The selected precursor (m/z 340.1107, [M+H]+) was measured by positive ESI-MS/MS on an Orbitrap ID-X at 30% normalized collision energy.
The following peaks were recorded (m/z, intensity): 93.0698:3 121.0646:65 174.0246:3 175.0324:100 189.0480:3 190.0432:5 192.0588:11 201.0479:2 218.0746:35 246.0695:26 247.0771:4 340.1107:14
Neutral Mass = 339.1041
Precursor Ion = C18H18N3O2S+
Formula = C18H17N3O2S
Groups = amide; benzene ring; thiophene
Smiles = CC(Oc1ccccc1)C(=O)NCc1nccnc1-c1ccsc1
